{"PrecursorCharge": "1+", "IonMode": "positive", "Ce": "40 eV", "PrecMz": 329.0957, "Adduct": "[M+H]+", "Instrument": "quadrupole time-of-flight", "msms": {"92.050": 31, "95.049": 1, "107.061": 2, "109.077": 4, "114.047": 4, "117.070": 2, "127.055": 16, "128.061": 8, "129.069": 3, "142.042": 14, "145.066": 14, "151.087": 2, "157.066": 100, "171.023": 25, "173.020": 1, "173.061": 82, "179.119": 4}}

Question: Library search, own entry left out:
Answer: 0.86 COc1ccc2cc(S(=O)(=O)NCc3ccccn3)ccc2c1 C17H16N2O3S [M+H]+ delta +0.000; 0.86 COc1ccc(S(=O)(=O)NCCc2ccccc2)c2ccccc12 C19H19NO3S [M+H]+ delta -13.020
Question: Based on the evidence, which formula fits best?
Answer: C17H16N2O3S
Question: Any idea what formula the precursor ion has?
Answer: C17H17N2O3S+
Question: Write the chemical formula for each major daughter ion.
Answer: 157.066 C11H9O+; 127.055 C10H7+; 92.050 C6H6N+
Question: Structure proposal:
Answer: c1cccc2c(S(=O)(=O)NCc3ccccn3)ccc(OC)c12
Question: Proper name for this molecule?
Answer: 4-methoxy-N-[(pyridin-2-yl)methyl]naphthalene-1-sulfonamide
